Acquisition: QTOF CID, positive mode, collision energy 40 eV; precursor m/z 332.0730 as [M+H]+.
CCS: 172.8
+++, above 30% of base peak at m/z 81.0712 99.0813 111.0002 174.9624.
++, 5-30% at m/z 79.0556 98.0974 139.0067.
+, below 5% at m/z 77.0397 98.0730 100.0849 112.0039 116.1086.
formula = C14H18ClNO4S
precursor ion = C14H19ClNO4S+
fragments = 174.9624 C6H4ClO2S+, 99.0813 C6H11O+, 81.0712 C6H9+
smiles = CC(NC(=O)CS(=O)(=O)c1ccc(Cl)cc1)C1CCCO1
